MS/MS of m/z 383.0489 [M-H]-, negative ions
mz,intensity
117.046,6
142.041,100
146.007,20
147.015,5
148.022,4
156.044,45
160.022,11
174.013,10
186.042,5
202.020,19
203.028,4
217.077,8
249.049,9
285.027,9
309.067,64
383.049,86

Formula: C17H13ClN6OS
Precursor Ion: C17H12ClN6OS-
Fragments: 160.022 C9H6NS-, 148.022 C8H6NS-
Smiles: O=C(CSc1nc2ccccc2c2nnnn12)NCc1ccccc1Cl
Name: N-[(2-chlorophenyl)methyl]-2-{[1,2,3,4]tetrazolo[1,5-c]quinazolin-5-ylsulfanyl}acetamide
Instrument: Bruker timsTOF Pro 2
Collision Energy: 20/40/60 eV combined
Ccs: 184.9
